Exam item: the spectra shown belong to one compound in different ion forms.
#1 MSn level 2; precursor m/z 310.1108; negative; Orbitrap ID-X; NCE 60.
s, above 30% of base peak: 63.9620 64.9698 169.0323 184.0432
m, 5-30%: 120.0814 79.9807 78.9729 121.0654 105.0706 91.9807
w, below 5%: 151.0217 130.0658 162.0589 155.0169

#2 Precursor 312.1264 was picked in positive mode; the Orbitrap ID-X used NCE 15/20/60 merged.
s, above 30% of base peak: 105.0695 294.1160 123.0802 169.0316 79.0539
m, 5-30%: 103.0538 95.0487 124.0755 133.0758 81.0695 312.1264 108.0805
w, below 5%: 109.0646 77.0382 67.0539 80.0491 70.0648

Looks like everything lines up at 311.1181 from 310.1108 as [M-H]-; 311.1191 from 312.1264 as [M+H]+ neutral.
Q: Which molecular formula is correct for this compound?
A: C15H21NO4S
Q: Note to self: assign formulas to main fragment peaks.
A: from the [M-H]- precursor, 184.0432 C8H10NO2S-; 169.0323 C8H9O2S-; 79.9807 H2NO2S-; 64.9698 HO2S-; 63.9620 O2S-
Q: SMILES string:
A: Cc1ccc(C)c(S(=O)(=O)N2CCCC2CCC(=O)O)c1
